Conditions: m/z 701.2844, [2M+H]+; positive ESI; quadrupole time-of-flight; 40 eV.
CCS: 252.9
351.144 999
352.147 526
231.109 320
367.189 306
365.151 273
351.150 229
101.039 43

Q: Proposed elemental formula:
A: C19H18N4O3
Q: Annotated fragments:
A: 351.144 C19H19N4O3+, 101.039 C8H5+
Q: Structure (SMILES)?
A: COC(=O)c1cccc(NC(=O)c2cnn(-c3ccccn3)c2C)c1C
Q: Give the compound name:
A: methyl 2-methyl-3-[5-methyl-1-(pyridin-2-yl)-1H-pyrazole-4-amido]benzoate
